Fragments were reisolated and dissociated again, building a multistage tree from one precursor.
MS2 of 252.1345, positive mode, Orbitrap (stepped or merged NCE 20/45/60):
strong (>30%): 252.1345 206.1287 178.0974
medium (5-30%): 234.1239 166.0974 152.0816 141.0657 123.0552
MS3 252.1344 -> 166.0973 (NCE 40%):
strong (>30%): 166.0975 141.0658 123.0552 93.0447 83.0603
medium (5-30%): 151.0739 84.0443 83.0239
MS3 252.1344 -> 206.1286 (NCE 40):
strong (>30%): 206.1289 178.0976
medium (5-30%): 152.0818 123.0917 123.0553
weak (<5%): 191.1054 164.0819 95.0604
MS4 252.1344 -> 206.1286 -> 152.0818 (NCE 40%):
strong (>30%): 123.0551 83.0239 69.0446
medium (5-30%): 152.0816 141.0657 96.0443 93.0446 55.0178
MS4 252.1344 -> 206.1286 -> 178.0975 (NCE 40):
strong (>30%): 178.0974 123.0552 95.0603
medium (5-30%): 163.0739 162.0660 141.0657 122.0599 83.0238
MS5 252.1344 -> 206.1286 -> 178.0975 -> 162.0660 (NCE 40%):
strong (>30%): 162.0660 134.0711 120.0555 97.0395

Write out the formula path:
C12H18N3O3+ -(C4H6O2)-> C8H12N3O+
C12H18N3O3+ -(CH2O2)-> C11H16N3O+ -(C4H6)-> C7H10N3O+
C12H18N3O3+ -(CH2O2)-> C11H16N3O+ -(C2H4)-> C9H12N3O+ -(CH4)-> C8H8N3O+
{"adduct": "[M+H]+", "formula": "C12H17N3O3", "smiles": "O=C(O)C1CCCN(c2nc(C)cc(OC)n2)C1"}
